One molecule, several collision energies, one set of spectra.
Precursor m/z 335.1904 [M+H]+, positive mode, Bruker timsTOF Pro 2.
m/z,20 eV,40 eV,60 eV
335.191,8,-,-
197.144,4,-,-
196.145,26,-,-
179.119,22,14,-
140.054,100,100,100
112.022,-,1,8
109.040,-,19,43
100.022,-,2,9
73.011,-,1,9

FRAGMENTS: 196.145 C10H18N3O+; 179.119 C10H15N2O+; 140.054 C7H10NS+; 109.040 C5H5N2O+
FORMULA: C17H26N4OS
SMILES: CCC(CC)n1nc(C(=O)NC(C)(C)c2nc(C)cs2)cc1C
